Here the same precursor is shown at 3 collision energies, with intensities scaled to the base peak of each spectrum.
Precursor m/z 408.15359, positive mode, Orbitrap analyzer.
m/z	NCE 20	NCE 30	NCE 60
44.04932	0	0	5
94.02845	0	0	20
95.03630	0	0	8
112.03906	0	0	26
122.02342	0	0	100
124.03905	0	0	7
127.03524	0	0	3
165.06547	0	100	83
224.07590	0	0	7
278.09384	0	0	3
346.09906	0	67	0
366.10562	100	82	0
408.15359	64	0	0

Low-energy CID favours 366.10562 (C17H15F3N3O3+), whereas high-energy CID favours 122.02342 (C6H4NO2+).
Question: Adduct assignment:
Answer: [M+H]+
Question: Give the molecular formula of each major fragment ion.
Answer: 366.10562 C17H15F3N3O3+; 165.06547 C8H9N2O2+; 122.02342 C6H4NO2+; 112.03906 C5H6NO2+; 94.02845 C5H4NO+
Question: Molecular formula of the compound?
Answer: C20H20F3N3O3
Question: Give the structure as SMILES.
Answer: C(=O)(c1cncc(OC(C)C)c1)N1CCNC(=O)C1c1ccc(C(F)(F)F)cc1
